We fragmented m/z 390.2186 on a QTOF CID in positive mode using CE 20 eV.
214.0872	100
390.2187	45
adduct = [M+H]+
neutral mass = 389.2103
candidate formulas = C11H26F3N9O3 (+0.7 ppm), C13H30ClF2N7O2 (-1.1 ppm), C14H34ClFN5O2P (-2.4 ppm), C24H27N3O2 (+2.6 ppm), C10H32N9O3PS (+6.9 ppm); 63 CHNOPSFCl formulas within 10 ppm
formula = C24H27N3O2
precursor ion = C24H28N3O2+
fragments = 214.0872 C13H12NO2+
smiles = O=C(CCCc1ncc(-c2ccccc2)o1)N1CCC(Nc2ccccc2)CC1
